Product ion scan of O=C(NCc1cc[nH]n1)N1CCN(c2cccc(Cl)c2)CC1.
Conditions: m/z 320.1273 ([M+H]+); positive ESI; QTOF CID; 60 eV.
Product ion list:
81.0448, 563 C4H5N2+; 91.0540, 139; 92.0637, 77; 118.0658, 999 C8H8N+; 119.0727, 987 C8H9N+; 130.0676, 76 C9H8N+; 138.0116, 113 C7H5ClN+; 144.0809, 94 C10H10N+; 152.0260, 101 C8H7ClN+; 154.0422, 745 C8H9ClN+
Collision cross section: 179.0
